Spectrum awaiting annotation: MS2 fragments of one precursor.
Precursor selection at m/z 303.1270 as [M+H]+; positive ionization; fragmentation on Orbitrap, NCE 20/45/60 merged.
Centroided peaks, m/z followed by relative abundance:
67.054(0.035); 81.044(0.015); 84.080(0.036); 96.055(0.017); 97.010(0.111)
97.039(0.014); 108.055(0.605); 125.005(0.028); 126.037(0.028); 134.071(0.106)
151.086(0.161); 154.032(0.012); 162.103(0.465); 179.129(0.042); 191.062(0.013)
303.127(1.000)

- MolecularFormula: C15H18N4OS
- Groups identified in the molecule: amide; aniline nitrogen; pyrrolidine; thiophene; pyrimidine
- SMILES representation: O=C(Cc1ccsc1)NCC1CCCN1c1ncccn1
